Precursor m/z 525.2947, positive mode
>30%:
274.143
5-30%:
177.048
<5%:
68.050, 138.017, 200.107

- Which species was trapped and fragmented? [2M+Na]+
- Anyone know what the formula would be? C14H21NO3
- Predicted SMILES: CC1(C(=O)O)CCCN(C(=O)C2CC=CCC2)C1
- Instrument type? Bruker timsTOF Pro 2
- Collision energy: 60 eV
- CCS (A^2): 224.7
